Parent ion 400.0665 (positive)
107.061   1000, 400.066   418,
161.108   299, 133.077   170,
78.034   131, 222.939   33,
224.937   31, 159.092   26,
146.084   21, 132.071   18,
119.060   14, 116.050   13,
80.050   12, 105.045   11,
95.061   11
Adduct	[M+H]+
Formula	C19H18BrN3O2
Rdbe	12
Smiles	O=C(NC1CCN(c2ccccn2)CC1)c1cc2cc(Br)ccc2o1
Instrument	Bruker timsTOF Pro 2
Collision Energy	20/40/60 eV combined
Ccs	193.5
